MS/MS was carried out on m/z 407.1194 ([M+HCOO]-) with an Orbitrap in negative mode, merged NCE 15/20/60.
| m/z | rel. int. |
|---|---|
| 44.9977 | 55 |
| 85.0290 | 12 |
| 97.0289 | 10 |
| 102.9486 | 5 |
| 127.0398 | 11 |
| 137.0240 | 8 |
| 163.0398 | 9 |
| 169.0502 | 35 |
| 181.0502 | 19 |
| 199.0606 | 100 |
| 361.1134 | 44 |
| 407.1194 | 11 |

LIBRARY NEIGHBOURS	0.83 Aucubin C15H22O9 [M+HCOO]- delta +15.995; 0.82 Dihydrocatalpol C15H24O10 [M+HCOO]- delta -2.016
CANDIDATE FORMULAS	C15H22O10 (-0.3 ppm), C17H16F6N2 (-1.6 ppm), C14H25F3O3S2 (+4.1 ppm), C15H24FN2O3PS (-4.8 ppm); 51 CHNOPSFCl formulas within 5 ppm
FORMULA	C15H22O10
NEUTRAL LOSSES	CH2O2 (formic acid from the adduct) to 361.1134
RDBE	5
NP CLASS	Terpenoids > Monoterpenoids > Iridoids monoterpenoids
SMILES	OCC1OC(OC2OC=CC3C(O)C4OC4(CO)C23)C(O)C(O)C1O
NAME	Catalpol
REPORTED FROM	Rehmannia glutinosa, Argylia radiata and 126 more
